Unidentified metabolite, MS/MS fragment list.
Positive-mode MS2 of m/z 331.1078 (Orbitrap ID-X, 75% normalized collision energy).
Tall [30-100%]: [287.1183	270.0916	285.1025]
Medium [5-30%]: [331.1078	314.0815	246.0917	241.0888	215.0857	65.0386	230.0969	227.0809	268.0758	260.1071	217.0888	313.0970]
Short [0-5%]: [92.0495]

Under [M+H]+, neutral M equals 331.1078 - 1.0073 = 330.1005 Da.
Formula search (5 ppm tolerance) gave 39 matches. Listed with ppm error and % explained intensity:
C11H16FN6O3P -0.1 ppm, 100%
C20H14N2O3 +0.2 ppm, 97%
C12H15F5N2O3 +0.7 ppm, 100%
Equal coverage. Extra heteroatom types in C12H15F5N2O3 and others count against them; C20H14N2O3 stands (+0.2 ppm, RDBE 15).
Main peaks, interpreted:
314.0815 C20H12NO3+, loss of ammonia (H3N)
313.0970 C20H13N2O2+, loss of water (H2O)
287.1183 C19H15N2O+, loss of carbon dioxide (CO2)
285.1025 C19H13N2O+, loss of formic acid (or H2O + CO) (CH2O2)
270.0916 C19H12NO+, loss of CH3NO2
268.0758 C19H10NO+, loss of CH5NO2
241.0888 C18H11N+, loss of C2H4NO3
Possible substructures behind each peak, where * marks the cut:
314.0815 *c1ccc2c(-c3ccccc3C(=O)O)c3ccc(=N)cc-3oc2c1
313.0970 *C(=O)c1ccccc1-c1c2ccc(=N)cc-2oc2cc(N)ccc12
287.1183 *c1ccccc1-c1c2ccc(=N)cc-2oc2cc(N)ccc12
285.1025 *c1ccccc1-c1c2ccc(=N)cc-2oc2cc(N)ccc12
Record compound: Rhodamine 110 [C20H14N2O3] N=c1ccc2c(-c3ccccc3C(=O)O)c3ccc(N)cc3oc-2c1
Without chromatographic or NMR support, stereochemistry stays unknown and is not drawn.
